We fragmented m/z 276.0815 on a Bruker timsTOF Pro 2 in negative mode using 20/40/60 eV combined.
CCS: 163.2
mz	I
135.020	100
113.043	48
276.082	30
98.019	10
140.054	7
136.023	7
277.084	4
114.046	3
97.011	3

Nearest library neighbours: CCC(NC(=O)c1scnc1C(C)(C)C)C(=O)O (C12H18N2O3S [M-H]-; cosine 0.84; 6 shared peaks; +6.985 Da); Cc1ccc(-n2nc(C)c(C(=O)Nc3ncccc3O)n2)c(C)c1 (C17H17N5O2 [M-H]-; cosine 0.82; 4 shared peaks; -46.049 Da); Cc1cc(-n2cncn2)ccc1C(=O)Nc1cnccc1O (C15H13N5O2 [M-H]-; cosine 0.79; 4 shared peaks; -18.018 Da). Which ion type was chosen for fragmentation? [M-H]-. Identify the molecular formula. C13H15N3O2S. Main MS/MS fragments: 140.054 C7H10NS-; 135.020 C6H3N2O2-. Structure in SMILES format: CC(C)(C)c1ncsc1C(=O)Nc1ncccc1O.
